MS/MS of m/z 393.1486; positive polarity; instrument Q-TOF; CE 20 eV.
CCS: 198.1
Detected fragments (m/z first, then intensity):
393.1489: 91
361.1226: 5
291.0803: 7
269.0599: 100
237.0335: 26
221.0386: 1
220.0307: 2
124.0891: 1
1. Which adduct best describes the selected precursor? [M+H]+
2. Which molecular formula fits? C19H24N2O5S
3. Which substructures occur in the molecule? ester, methoxy, thiophene, pyrimidine
4. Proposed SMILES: COCc1nc(OC)c2c(C)c(C(=O)OC3C4CCOC4C3(C)C)sc2n1
